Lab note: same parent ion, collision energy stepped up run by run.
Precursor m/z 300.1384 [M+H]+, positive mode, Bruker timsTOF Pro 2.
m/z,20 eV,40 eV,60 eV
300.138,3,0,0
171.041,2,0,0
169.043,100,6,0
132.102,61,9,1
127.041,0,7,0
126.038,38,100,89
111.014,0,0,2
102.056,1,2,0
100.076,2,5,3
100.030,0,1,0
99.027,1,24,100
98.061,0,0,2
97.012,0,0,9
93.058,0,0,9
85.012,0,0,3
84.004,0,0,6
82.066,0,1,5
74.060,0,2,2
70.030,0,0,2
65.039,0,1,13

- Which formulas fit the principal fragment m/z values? 169.043 C7H9N2OS+, 132.102 C6H14NO2+, 126.038 C6H8NS+, 65.039 C5H5+
- Write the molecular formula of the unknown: C13H21N3O3S
- Deduced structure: CCc1cnc(CNC(=O)N2CCOC(COC)C2)s1
